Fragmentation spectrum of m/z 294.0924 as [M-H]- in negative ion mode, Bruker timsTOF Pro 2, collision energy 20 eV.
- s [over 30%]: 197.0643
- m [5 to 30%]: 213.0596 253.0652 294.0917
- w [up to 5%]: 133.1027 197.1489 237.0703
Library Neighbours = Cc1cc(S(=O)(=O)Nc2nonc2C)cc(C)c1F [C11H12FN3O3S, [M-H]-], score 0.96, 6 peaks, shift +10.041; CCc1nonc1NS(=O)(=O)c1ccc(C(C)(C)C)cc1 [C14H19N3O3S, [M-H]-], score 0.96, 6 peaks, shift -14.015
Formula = C13H17N3O3S
Fragments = 197.0643 C10H13O2S-
Groups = sulfonamide, benzene ring
Smiles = CCc1ccc(S(=O)(=O)Nc2nonc2C)cc1CC
